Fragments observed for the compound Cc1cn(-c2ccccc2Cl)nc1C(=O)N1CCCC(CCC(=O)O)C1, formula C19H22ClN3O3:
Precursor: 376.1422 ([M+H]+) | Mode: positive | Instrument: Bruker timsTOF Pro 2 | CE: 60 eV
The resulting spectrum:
m/z 111.000=16.6 <C6H4Cl+>|128.051=5.4 <C9H6N+>|138.011=23.4|155.061=90.6 <C10H7N2+>|162.011=5.5 <C9H5ClN+>|164.027=5.7|184.064=6.2|219.033=100.0 <C11H8ClN2O+>.
Collision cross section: 186.5
